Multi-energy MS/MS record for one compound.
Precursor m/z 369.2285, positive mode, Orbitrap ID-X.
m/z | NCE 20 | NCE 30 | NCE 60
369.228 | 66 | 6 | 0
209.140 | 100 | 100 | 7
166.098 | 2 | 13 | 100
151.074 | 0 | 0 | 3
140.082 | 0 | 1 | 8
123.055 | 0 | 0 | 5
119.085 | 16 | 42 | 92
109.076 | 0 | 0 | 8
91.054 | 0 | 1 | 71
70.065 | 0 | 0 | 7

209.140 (C10H17N4O+) rules the low-energy spectrum, and 166.098 (C8H12N3O+) rules the high-energy one.
Q: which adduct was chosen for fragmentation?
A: [M+H]+
Q: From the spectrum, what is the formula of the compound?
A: C21H28N4O2
Q: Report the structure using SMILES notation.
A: N1(c2nc(C)cc(OC)n2)CCN(C(=O)CC(C)(C)c2ccccc2)CC1
